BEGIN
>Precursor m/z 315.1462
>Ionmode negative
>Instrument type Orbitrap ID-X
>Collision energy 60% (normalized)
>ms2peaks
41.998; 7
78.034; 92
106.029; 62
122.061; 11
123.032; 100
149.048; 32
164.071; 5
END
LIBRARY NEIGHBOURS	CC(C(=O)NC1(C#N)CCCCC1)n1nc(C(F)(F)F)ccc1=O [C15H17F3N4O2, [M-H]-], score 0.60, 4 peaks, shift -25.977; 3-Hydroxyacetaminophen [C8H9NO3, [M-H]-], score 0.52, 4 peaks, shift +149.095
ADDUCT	[M-H]-
FORMULA	C16H20N4O3
FRAGMENTS	149.048 C6H5N4O-; 106.029 C6H4NO-; 78.034 C5H4N-
DIAGNOSTIC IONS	41.998 = cyanate
SMILES	CCc1nn(C)cc1NC(=O)Nc1ccc2c(c1)OC(C)(C)O2
NAME	1-(2,2-dimethyl-1,3-dioxaindan-5-yl)-3-(3-ethyl-1-methyl-1H-pyrazol-4-yl)urea
